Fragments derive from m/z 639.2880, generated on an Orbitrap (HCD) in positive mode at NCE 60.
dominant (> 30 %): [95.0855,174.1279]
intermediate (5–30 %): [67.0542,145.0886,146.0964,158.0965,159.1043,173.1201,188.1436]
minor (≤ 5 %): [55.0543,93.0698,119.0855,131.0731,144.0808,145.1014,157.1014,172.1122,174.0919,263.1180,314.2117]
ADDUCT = [M+H]+
FORMULA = C31H36F6N6O2
SMILES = Cc1cc(C)c2c(c1)C(N(Cc1cc(C(F)(F)F)cc(C(F)(F)F)c1)c1nnn(C)n1)CCCN2CC1CCC(C(=O)O)CC1
NAME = Evacetrapib
